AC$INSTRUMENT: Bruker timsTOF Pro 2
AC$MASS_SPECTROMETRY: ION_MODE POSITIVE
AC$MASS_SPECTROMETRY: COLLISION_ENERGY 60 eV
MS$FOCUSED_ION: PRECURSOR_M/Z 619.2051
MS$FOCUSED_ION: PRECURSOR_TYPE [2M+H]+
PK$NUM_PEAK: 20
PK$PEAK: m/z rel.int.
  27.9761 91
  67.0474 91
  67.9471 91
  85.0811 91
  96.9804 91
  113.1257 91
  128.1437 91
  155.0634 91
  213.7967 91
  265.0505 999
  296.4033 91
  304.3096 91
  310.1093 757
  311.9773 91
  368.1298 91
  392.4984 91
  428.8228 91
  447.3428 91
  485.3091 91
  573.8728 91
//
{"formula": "C13H15F4NO3"}
